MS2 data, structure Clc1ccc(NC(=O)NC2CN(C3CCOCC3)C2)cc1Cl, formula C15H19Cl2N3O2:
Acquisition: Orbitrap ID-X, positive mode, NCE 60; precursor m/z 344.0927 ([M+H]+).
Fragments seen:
Mass = 243.0086; 198.9820; 96.0803; 70.0647; 67.0538; 58.0648; 57.0696; 56.0492; 55.0539; 44.0493; 43.0177; 42.0337
Relative intensity = 92; 89; 153; 999; 241; 233; 110; 459; 164; 99; 101; 167
annotation = C10H9Cl2N2O+; C8H5Cl2N2+; C6H10N+; C4H8N+; C5H7+; C3H8N+; C4H9+; C3H6N+; C4H7+; C2H6N+; C2H3O+; C2H4N+
